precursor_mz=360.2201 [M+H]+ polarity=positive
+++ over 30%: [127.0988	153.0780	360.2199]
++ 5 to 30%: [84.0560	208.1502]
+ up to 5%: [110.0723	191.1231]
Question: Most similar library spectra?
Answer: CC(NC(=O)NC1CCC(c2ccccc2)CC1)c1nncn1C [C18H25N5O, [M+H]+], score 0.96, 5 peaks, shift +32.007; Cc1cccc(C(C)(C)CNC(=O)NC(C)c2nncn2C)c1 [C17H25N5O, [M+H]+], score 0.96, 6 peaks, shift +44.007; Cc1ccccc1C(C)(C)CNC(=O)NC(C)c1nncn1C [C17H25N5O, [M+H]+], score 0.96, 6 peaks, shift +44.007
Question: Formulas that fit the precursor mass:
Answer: C19H26FN5O (+1.9 ppm), C15H31F2NO6 (+2.4 ppm), C22H25N5 (+5.1 ppm), C16H32F3NO2S (+6.2 ppm), C14H29N7O2S (+6.9 ppm); 29 CHNOPSFCl formulas within 10 ppm
Question: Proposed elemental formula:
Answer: C19H26FN5O
Question: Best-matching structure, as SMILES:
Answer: CC(NC(=O)NCC1(c2cccc(F)c2)CCCCC1)c1nncn1C
Question: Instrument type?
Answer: Bruker timsTOF Pro 2
Question: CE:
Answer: 20 eV
Question: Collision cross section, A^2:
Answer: 182.6
